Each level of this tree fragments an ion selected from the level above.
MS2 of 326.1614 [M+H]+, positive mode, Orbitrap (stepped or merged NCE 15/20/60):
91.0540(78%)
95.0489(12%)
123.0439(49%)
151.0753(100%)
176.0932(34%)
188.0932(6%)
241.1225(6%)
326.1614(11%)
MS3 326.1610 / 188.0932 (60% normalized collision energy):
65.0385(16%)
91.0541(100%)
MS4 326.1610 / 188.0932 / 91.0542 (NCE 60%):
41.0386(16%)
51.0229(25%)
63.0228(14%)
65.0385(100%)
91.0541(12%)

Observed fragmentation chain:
C17H20N5O2+, minus C8H10O2 gives C9H10N5+, minus C2H3N5 gives C7H7+
{"formula": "C17H19N5O2", "smiles": "O(Cc1ccccc1)c1c(CNc2nn[nH]n2)cccc1OCC"}
